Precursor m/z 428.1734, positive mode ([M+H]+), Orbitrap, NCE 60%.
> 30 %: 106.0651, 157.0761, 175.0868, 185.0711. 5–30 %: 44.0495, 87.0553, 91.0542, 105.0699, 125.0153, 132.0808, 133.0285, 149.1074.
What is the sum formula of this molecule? C23H26ClN3O3
Structure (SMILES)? O=C1NCCN(C(=O)NCC2(c3cccc(Cl)c3)CCOCC2)C1c1ccccc1
